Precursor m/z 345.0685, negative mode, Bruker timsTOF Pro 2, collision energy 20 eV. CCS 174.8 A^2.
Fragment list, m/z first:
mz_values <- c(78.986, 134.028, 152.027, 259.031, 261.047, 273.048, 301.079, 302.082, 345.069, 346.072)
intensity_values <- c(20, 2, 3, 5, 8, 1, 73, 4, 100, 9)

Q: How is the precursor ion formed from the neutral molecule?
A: [M-H]-
Q: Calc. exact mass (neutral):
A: 346.0754
Q: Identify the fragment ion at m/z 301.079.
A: C13H18ClN2O2S-
Q: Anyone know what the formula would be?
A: C14H19ClN2O4S
Q: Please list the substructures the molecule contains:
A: carboxylic acid; tertiary amine; sulfonamide; benzene ring; piperazine; aryl chloride
Q: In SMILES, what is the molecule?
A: c1(CN2CCN(S(C)(=O)=O)C(C)C2)c(Cl)cccc1C(=O)O
